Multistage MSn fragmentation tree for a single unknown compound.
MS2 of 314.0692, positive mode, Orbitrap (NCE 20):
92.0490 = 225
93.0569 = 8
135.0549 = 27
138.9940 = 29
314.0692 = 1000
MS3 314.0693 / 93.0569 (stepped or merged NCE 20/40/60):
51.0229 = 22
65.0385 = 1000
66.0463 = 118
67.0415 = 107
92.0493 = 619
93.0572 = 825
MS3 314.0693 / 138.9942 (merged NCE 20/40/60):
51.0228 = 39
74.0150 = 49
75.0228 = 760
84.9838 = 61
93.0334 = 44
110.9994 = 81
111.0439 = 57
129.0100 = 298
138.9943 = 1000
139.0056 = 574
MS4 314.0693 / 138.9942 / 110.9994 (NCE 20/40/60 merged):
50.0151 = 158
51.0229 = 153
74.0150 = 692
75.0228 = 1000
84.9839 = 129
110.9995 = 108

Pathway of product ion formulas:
C16H13ClN3O2+, minus C10H6ClN2O2 gives C6H7N+
Adduct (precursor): [M+H]+
Molecular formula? C16H12ClN3O2
Resolved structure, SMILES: O=C(NCc1cccnc1)c1cc(-c2ccccc2Cl)on1
